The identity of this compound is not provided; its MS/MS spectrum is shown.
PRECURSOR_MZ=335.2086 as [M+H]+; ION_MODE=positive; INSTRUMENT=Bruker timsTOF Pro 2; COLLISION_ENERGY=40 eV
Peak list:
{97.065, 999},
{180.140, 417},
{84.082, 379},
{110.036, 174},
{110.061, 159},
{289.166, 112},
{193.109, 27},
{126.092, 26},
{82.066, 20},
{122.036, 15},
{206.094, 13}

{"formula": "C17H26N4O3", "smiles": "CCOC(=O)c1ncn(C2CCN(C(=O)C3CC3CC)CC2)c1N", "name": "rac-ethyl 5-amino-1-{1-[(1R,2R)-2-ethylcyclopropanecarbonyl]piperidin-4-yl}-1H-imidazole-4-carboxylate"}
